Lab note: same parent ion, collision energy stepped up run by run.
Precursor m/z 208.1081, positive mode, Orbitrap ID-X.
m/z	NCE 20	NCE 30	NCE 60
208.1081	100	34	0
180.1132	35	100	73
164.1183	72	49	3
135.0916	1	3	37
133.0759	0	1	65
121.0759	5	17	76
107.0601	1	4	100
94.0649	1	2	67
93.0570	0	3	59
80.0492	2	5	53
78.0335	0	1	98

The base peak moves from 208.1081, C10H14N3O2+, at the lowest energy to 107.0601, C6H7N2+, at the highest.
Selected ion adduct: [M+H]+. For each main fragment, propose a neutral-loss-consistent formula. 180.1132 C9H14N3O+; 164.1183 C9H14N3+; 135.0916 C8H11N2+; 133.0759 C8H9N2+; 121.0759 C7H9N2+; 107.0601 C6H7N2+; 80.0492 C5H6N+; 78.0335 C5H4N+. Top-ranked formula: C10H13N3O2. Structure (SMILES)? n1ccc(N2CCNCC2)cc1C(=O)O.
